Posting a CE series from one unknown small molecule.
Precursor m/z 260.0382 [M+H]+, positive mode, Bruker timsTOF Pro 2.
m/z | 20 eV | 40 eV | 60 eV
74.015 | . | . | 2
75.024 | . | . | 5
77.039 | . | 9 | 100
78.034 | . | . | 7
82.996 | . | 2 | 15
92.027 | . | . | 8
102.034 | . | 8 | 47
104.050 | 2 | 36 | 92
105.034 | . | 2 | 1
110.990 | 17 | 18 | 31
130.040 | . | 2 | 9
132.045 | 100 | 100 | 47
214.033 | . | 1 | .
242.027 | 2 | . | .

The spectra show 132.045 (C8H6NO+) as the strongest signal at low energy, with 77.039 (C6H5+) taking its place at high energy.
- Give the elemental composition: C13H9NO3S
- Any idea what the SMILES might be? O=C(OCc1nc2ccccc2o1)c1ccsc1
